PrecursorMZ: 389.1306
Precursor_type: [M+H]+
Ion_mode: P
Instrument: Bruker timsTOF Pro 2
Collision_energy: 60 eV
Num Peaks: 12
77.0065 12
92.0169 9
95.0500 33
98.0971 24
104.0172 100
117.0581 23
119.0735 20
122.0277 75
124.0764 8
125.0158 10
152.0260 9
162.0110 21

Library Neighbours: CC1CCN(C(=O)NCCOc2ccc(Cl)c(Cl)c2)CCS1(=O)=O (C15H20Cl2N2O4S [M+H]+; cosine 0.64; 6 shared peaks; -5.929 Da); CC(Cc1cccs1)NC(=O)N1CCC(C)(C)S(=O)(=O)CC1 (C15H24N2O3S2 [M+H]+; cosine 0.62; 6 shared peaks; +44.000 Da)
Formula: C17H25ClN2O4S
Fragments: 122.0277 C3H8NO2S+, 104.0172 C3H6NOS+, 95.0500 C6H7O+
Diagnostic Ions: 125.0158 = chlorobenzyl
Smiles: C(CNC(=O)N1CCC(C)(C)S(=O)(=O)CC1)(OC)c1ccc(Cl)cc1
